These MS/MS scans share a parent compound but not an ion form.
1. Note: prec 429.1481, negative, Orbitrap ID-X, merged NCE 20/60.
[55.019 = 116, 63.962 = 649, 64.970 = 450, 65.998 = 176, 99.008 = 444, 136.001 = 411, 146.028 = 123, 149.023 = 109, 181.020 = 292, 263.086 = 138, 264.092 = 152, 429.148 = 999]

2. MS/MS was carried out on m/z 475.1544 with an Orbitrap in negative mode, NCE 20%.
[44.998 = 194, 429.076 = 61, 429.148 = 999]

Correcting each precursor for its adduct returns 430.1554 from 429.1481 as [M-H]-, 430.1562 from 475.1544 as [M+HCOO]-.
Q: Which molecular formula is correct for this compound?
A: C22H26N2O5S
Q: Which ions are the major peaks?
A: from the [M+HCOO]- precursor, 429.148 C22H25N2O5S-
Q: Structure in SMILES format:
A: C1(NS(=O)(=O)c2ccc3c(c2)CCN3C(=O)c2ccc(OC)cc2OC)CCCC1
